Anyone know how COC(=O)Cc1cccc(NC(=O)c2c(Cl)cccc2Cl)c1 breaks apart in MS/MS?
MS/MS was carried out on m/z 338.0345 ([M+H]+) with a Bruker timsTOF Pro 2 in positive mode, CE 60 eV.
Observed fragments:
77.039  28
104.050  20
108.984  17
132.045  64
144.961  47
153.071  10
165.071  41
172.956  100
180.081  10
Ion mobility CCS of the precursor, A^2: 171.2
